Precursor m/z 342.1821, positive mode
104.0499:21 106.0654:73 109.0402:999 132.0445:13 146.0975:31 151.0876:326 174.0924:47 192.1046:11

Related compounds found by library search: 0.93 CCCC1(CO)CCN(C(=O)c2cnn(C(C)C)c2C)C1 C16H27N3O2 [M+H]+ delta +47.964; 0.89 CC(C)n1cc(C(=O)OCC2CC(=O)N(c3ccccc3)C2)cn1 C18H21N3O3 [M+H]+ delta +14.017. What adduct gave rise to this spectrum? [M+H]+. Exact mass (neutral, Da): 341.1739. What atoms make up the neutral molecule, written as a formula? C19H23N3O3. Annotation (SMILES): Cc1c(C(=O)OCC2CC(=O)N(c3ccccc3)C2)cnn1C(C)C. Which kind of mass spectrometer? Bruker timsTOF Pro 2. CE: 40 eV. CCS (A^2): 172.7.
